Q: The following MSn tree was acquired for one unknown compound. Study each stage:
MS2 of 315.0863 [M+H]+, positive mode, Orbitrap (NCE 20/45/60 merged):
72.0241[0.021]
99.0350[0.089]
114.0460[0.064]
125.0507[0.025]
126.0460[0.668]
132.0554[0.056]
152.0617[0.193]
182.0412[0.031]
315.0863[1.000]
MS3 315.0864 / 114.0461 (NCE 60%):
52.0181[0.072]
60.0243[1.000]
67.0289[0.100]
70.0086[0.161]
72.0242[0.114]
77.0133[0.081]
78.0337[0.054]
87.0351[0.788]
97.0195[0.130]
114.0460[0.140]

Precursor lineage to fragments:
C13H11F4N4O+, minus C9H6F3NO gives C4H5FN3+
1. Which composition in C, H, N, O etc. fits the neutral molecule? C13H10F4N4O
2. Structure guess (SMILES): Fc1cncnc1N1CC(Oc2ccnc(C(F)(F)F)c2)C1
